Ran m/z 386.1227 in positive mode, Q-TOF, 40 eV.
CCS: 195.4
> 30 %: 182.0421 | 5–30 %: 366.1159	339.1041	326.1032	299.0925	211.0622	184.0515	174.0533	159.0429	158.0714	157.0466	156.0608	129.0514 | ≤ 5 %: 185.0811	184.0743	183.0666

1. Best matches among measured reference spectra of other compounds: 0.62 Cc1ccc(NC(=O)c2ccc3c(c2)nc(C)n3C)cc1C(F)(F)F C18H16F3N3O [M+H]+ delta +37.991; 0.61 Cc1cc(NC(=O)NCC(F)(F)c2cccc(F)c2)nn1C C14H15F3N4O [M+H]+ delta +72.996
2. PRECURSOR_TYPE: [M+H]+
3. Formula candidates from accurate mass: C19H14F3N5O (+1.0 ppm), C9H20F5N7S2 (+3.2 ppm), C14H25Cl2N3O5 (-4.4 ppm), C17H22ClFN3O2P (+8.3 ppm); 120 CHNOPSFCl formulas within 10 ppm
4. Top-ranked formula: C19H14F3N5O
5. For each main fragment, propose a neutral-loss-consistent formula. 326.1032 C19H12N5O+; 211.0622 C11H7N4O+; 184.0515 C10H6N3O+; 182.0421 C9H6F2NO+; 156.0608 C8H8F2N+
6. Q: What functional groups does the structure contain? amide, nitrile, benzene ring, pyrazole, trifluoromethyl
7. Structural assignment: Cc1cc(NC(=O)c2ccc(-n3ncc(C#N)c3N)cc2)cc(C(F)(F)F)c1
8. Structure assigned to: 4-(5-amino-4-cyano-1H-pyrazol-1-yl)-N-[3-methyl-5-(trifluoromethyl)phenyl]benzamide
